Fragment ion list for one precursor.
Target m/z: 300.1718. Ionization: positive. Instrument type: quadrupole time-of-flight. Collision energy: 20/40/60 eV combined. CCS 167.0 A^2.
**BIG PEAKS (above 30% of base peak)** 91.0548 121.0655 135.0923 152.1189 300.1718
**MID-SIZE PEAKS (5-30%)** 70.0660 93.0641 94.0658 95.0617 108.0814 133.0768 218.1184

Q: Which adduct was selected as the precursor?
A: [M+H]+
Q: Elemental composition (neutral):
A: C17H21N3O2
Q: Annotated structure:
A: COc1ccccc1CC(=O)N1CCCC1c1cnn(C)c1
